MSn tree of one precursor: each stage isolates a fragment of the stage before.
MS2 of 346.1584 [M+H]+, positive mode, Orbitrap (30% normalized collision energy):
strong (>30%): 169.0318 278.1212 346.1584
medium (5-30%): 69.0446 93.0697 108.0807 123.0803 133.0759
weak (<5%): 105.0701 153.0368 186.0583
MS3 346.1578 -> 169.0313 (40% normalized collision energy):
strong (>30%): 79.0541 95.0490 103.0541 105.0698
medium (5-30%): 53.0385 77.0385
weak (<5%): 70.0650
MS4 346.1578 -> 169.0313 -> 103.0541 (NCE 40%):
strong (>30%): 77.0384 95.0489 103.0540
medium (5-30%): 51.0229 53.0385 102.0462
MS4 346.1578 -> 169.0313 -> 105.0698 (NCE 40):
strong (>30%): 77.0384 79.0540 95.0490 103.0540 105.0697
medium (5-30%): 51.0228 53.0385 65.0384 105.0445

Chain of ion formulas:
C18H24N3O2S+ -(C10H15N3)-> C8H9O2S+ -(H2O2S)-> C8H7+
C18H24N3O2S+ -(C10H15N3)-> C8H9O2S+ -(O2S)-> C8H9+
1. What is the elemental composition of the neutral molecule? C18H23N3O2S
2. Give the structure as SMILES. Cc1ccc(S(=O)(=O)N2C3CCC2CC(n2ccnc2)C3)c(C)c1
